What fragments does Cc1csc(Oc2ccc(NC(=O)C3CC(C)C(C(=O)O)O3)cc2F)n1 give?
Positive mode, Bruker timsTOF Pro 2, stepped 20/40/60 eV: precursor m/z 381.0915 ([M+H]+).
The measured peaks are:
* 83.050(19)
* 101.060(15)
* 111.048(17)
* 114.001(9)
* 225.050(27)
* 307.092(13)
* 335.086(17)
* 381.092(100)
Collision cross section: 192.0
